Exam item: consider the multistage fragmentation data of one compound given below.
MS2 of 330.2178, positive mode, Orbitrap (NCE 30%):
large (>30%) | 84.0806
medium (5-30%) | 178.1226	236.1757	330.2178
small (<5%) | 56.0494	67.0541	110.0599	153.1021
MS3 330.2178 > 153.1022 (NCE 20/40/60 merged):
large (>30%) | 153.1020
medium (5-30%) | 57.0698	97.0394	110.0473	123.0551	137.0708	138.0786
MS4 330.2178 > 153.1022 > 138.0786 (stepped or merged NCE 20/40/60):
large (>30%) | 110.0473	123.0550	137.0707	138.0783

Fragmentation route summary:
C19H28N3O2+ -(C11H15NO)-> C8H13N2O+ -(CH3)-> C7H10N2O+
Adduct: [M+H]+
Formula: C19H27N3O2
Smiles: CC(C)(C)c1ccc(OCC2CCN(C(=O)C3CC=CC3)C2)nn1
